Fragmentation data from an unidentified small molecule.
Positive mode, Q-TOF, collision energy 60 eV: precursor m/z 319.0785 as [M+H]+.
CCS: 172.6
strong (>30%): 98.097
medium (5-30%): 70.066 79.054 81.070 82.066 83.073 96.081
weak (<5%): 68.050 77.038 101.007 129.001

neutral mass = 318.0708
precursor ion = C12H19N2O4S2+
fragments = 98.097 C6H12N+, 96.081 C6H10N+, 83.073 C5H9N+, 82.066 C5H8N+, 70.066 C4H8N+
formula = C12H18N2O4S2
rdbe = 5
groups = ester; methoxy; secondary amine; sulfonamide; piperidine; thiophene
smiles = COC(=O)c1ccc(S(=O)(=O)NC2CCCNC2C)s1
